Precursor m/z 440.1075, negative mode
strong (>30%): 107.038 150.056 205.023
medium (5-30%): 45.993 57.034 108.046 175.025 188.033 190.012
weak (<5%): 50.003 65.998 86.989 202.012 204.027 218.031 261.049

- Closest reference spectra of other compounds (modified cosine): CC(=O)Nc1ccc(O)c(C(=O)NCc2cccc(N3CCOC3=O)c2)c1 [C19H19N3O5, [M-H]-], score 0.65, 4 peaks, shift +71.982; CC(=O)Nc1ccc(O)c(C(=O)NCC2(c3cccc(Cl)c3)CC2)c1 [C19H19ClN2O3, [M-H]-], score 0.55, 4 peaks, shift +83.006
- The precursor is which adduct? [M-H]-
- Molecular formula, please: C19H18F3N3O6
- Output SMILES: CC(=O)Nc1ccc(OCC(C)(O)C(=O)Nc2ccc([N+](=O)[O-])c(C(F)(F)F)c2)cc1
- Compound: Andarine
- Instrument: Orbitrap ID-X
- CE: NCE 60
